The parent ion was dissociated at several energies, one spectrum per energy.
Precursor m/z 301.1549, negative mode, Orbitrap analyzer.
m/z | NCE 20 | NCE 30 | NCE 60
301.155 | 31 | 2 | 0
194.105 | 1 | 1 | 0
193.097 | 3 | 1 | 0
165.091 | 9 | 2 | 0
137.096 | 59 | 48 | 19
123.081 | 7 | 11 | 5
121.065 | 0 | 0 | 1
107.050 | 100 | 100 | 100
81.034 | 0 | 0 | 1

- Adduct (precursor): [M-H]-
- MolecularFormula: C17H22N2O3
- Deduced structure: C1(=O)CC(=NNC(=O)COc2ccccc2C)CC(C)(C)C1
